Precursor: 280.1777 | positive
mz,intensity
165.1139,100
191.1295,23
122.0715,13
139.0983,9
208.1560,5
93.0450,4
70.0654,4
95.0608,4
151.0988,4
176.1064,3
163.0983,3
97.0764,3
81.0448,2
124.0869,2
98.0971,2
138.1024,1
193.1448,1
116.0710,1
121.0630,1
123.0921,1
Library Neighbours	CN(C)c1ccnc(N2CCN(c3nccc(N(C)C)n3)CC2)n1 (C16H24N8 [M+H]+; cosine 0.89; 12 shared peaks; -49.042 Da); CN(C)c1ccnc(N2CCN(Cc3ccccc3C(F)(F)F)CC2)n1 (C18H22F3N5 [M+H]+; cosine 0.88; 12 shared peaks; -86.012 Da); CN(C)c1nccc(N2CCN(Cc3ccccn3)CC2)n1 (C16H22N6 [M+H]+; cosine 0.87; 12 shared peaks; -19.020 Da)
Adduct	[M+H]+
Neutral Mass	279.1695
Formula	C13H21N5O2
Fragments	208.1560 C10H18N5+, 191.1295 C10H15N4+, 165.1139 C8H13N4+, 139.0983 C6H11N4+, 122.0715 C6H8N3+, 95.0608 C5H7N2+, 93.0450 C5H5N2+, 70.0654 C4H8N+
Smiles	CC(C(=O)O)N1CCN(c2ccnc(N(C)C)n2)CC1
Instrument	Bruker timsTOF Pro 2
Collision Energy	40 eV
Ccs	167.4
